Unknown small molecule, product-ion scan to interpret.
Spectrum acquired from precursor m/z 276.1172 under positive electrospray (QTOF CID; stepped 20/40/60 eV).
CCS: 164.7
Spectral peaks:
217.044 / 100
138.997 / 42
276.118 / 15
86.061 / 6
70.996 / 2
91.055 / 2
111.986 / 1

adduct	[M+H]+
formula	C14H17N3OS
smiles	CCN(C)C(=O)Nc1nc(Cc2ccccc2)cs1
